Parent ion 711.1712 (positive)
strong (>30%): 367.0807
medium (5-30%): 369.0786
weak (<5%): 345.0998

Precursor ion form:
[2M+Na]+
What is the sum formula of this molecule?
C14H15F3N4OS
MS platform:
Bruker timsTOF Pro 2
Energy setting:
20/40/60 eV combined
CCS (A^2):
237.4
